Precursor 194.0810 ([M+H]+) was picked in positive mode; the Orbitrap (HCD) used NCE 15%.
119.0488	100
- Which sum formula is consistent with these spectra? C10H11NO3
- Fragment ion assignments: 119.0488 C8H7O+
- Top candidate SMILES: Cc1cccc(C(=O)NCC(=O)O)c1
- Assigned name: 3-Methylhippuric acid
